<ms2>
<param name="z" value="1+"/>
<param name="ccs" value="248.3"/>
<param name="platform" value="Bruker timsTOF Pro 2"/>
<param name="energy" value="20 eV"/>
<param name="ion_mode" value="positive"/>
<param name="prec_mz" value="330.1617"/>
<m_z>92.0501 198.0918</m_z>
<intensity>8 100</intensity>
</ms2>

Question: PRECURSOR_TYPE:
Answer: [M+H]+
Question: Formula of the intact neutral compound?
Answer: C18H20FN3O2
Question: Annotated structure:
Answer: NC(=O)C1CC(F)CN1Cc1ccc(OCc2ccccn2)cc1
